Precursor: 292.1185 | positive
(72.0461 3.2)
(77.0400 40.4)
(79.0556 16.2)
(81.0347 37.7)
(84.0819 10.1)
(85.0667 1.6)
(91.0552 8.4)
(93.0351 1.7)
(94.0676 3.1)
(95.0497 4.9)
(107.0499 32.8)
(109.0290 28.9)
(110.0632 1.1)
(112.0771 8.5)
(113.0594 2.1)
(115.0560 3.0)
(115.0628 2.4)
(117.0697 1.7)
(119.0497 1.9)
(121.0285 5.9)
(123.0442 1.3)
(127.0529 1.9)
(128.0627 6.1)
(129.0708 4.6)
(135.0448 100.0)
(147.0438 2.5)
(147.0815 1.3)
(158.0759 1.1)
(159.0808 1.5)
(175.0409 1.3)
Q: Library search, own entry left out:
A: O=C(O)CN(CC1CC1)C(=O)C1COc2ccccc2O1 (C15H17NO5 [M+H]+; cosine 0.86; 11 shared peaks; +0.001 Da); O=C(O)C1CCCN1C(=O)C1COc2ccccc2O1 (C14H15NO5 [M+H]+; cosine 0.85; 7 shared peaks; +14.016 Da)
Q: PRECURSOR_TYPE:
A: [M+H]+
Q: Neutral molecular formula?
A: C15H17NO5
Q: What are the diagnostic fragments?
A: 77.0400 = phenyl
Q: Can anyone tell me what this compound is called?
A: 2-cyclopropyl-2-[(2,3-dihydro-1,4-benzodioxin-2-yl)formamido]propanoic acid
Q: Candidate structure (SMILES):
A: CC(NC(=O)C1COc2ccccc2O1)(C(=O)O)C1CC1
Q: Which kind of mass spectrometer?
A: Bruker timsTOF Pro 2
Q: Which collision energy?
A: 60 eV
Q: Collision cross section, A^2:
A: 159.2
